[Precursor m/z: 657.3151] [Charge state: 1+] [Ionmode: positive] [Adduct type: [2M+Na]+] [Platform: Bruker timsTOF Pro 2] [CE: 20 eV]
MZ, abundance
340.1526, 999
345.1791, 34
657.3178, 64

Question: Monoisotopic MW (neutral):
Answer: 317.1627
Question: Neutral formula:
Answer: C18H23NO4
Question: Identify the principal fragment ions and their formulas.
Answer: 340.1526 C18H23NNaO4+
